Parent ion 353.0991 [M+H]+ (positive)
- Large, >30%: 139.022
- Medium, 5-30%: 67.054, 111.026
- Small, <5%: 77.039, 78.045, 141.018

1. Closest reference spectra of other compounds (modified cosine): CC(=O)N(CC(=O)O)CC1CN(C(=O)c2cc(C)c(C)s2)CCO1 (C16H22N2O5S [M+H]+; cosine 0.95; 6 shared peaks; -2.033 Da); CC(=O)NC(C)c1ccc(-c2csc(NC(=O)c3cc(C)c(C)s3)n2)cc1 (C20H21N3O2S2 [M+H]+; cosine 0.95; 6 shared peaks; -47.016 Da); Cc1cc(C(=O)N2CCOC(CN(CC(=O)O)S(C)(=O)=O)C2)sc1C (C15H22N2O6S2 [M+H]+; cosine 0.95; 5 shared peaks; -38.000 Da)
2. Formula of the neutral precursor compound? C16H20N2O3S2
3. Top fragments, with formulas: 139.022 C7H7OS+, 111.026 C6H7S+, 77.039 C6H5+
4. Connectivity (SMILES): Cc1cc(C(=O)NCc2ccccc2S(=O)(=O)N(C)C)sc1C
5. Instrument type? Bruker timsTOF Pro 2
6. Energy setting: 60 eV
7. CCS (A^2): 180.9
